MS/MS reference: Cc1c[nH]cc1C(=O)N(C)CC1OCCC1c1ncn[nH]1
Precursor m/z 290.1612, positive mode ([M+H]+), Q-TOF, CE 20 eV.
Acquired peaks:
- big peaks: 183.125 [C8H15N4O+]
- mid-size peaks: 108.045 [C6H6NO+] 152.083 [C7H10N3O+] 290.162 [C14H20N5O2+]
